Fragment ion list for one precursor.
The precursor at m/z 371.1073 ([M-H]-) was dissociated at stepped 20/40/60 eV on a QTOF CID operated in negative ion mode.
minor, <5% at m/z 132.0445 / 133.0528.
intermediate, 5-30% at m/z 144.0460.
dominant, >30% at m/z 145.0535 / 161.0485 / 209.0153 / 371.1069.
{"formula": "C19H20N2O4S", "smiles": "COc1ccc2c(c1)CCCN2S(=O)(=O)c1ccc2c(c1)CCC(=O)N2"}
